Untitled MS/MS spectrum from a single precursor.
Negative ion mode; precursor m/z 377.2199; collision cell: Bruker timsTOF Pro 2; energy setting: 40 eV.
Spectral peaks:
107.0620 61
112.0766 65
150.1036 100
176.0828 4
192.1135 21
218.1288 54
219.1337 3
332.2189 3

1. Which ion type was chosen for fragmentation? [M+HCOO]-
2. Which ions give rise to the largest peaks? 218.1288 C12H16N3O-, 192.1135 C10H14N3O-, 150.1036 C8H12N3-, 112.0766 C6H10NO-, 107.0620 C6H7N2-
3. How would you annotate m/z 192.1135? C10H14N3O-
4. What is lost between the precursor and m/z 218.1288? C7H13NO3
5. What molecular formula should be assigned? C18H28N4O2
6. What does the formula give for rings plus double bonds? 7
7. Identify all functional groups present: amide, pyridine
8. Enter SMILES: Cc1cccc(NCCNC(=O)CC(C)NC(=O)C2CCCC2)n1
